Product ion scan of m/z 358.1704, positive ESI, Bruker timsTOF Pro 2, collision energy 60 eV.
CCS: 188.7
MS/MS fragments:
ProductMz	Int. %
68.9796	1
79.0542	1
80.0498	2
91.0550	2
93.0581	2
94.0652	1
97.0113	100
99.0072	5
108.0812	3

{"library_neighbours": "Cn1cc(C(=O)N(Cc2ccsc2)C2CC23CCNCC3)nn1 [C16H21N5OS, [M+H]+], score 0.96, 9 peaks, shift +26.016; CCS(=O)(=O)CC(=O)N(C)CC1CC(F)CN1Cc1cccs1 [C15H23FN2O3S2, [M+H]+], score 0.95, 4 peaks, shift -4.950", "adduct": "[M+H]+", "formula": "C18H23N5OS", "fragments": "108.0812 C7H10N+, 97.0113 C5H5S+", "smiles": "C=CCn1cc(C(=O)N(Cc2ccsc2)C2CC23CCNCC3)nn1"}
